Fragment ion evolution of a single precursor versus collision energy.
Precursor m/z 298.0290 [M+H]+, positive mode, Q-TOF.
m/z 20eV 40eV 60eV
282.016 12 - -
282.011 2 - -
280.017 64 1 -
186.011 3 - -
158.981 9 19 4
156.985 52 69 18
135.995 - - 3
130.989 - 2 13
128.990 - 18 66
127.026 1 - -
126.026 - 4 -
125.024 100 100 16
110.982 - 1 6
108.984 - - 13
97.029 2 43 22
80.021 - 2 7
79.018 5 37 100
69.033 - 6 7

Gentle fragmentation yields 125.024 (C6H5O3+) as the main ion, while stronger fragmentation makes 79.018 (C5H3O+) the main ion.
Fragments	280.017 C13H8ClFNO3+, 156.985 C7H3ClFO+, 128.990 C6H3ClF+, 125.024 C6H5O3+, 108.984 C6H2Cl+, 97.029 C5H5O2+, 79.018 C5H3O+
Formula	C13H9ClFNO4
Smiles	O=C(O)c1ccc(CNC(=O)c2cccc(F)c2Cl)o1
